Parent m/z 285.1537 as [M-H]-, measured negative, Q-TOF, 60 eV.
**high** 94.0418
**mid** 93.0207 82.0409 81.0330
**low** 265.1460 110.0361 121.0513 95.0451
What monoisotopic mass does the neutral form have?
286.1605
What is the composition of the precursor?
C13H19F2N4O-
Interpret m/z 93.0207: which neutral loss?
C10H18F2O
Which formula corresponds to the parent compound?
C13H20F2N4O
Notes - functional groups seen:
tertiary amine, morpholine
Proposed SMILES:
FC1(F)CCC(CN2CCOCC2c2nc[nH]n2)CC1
